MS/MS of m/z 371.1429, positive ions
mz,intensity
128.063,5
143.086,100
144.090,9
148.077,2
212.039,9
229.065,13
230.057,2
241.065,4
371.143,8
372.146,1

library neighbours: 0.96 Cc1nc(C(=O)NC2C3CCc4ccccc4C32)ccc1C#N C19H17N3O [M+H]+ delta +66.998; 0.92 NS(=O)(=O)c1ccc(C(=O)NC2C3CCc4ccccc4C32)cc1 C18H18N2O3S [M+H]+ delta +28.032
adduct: [M+H]+
neutral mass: 370.1351
formula: C20H22N2O3S
fragments: 212.039 C9H10NO3S+; 143.086 C11H11+; 128.063 C10H8+
rdbe: 11
groups: amide, sulfonamide, benzene ring, piperidine
smiles: CC(=O)Nc1cc(S(=O)(=O)N2CC3CCC2c2ccccc23)ccc1C
name: N-{5-[(1S,8S)-9-azatricyclo[6.2.2.0,2,7]dodeca-2,4,6-triene-9-sulfonyl]-2-methylphenyl}acetamide
instrument: Bruker timsTOF Pro 2
collision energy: 20 eV
ccs: 183.9
